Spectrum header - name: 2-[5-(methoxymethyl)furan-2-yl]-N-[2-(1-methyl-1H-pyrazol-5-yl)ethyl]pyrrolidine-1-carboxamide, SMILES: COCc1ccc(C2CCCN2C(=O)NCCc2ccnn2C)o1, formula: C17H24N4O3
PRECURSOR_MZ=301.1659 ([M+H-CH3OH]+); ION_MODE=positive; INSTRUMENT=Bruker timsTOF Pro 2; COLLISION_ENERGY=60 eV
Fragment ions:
77.0390[0.19] "C6H5+";79.0546[0.12] "C6H7+";80.0496[0.15] "C5H6N+";81.0342[0.10] "C5H5O+";82.0655[0.07] "C5H8N+";91.0547[0.08] "C7H7+";94.0657[0.29] "C6H8N+";103.0541[0.05] "C8H7+";106.0658[0.12] "C7H8N+";107.0499[0.29] "C7H7O+";107.0730[0.09] "C7H9N+";108.0452[0.26] "C6H6NO+";108.0812[0.11] "C7H10N+";109.0770[0.60] "C6H9N2+";120.0817[0.16] "C8H10N+";122.0606[0.05] "C7H8NO+";122.0975[0.28] "C8H12N+";148.0761[0.10] "C9H10NO+";150.0925[1.00] "C9H12NO+";175.0877[0.06] "C10H11N2O+"
CCS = 159.7
